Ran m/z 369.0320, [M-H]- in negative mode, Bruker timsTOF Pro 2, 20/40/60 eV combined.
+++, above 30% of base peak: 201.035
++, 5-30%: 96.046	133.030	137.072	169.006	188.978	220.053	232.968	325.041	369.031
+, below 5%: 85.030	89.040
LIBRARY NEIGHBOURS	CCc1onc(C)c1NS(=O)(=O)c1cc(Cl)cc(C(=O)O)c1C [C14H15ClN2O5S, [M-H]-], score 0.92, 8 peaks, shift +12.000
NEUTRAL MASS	370.0390
FORMULA	C15H15ClN2O5S
FRAGMENTS	325.041 C14H14ClN2O3S-, 232.968 C8H6ClO4S-, 188.978 C7H6ClO2S-, 133.030 C8H5O2-, 96.046 C5H6NO-
RDBE	9
NAME	5-chloro-3-[(5-cyclopropyl-3-methyl-1,2-oxazol-4-yl)sulfamoyl]-2-methylbenzoic acid
SMILES	Cc1noc(C2CC2)c1NS(=O)(=O)c1cc(Cl)cc(C(=O)O)c1C
